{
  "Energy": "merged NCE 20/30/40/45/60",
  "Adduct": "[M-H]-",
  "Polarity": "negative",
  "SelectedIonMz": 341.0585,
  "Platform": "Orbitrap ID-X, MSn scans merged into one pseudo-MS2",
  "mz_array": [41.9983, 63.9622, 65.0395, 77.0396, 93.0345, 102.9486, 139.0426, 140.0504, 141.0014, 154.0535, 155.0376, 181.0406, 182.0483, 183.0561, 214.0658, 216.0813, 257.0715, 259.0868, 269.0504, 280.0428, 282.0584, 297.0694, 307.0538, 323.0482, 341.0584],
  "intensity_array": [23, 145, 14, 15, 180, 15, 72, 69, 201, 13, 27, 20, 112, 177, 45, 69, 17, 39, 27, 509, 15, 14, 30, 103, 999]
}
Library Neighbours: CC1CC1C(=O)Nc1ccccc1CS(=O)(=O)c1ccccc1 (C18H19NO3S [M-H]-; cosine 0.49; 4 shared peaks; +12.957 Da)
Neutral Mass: 342.0674
Formula: C17H14N2O4S
Class: Sulfanilides
Name: oxamflatin
Smiles: O=C(C=CC#Cc1cccc(NS(=O)(=O)c2ccccc2)c1)NO
